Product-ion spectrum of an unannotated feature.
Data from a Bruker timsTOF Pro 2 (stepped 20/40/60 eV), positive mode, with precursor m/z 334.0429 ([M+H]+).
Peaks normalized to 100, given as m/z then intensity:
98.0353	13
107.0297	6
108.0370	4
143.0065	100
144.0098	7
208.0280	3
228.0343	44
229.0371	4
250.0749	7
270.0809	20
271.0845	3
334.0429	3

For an [M+H]+ ion, the uncharged species has mass 334.0429 - 1.0073 = 333.0356 Da.
Taking C12H13ClFN3O3S from the 94 candidates at 10 ppm (+1.8 ppm error, RDBE 7).
Reading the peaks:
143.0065 C7H5ClF+, loss of C5H9N3O3S
108.0370 C7H5F+, loss of C5H9ClN3O3S
107.0297 C7H4F+, loss of C5H10ClN3O3S
98.0353 C3H4N3O+, loss of C9H10ClFO2S
Bond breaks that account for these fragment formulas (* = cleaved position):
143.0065 *Cc1ccc(F)cc1Cl
108.0370 *Cc1ccc(F)cc1*
107.0297 *Cc1ccc(F)cc1*
98.0353 *Cn1c(*)nnc1O
It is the C12H13ClFN3O3S compound drawn as CCCn1c(O)nnc1S(=O)(=O)Cc1ccc(F)cc1Cl.
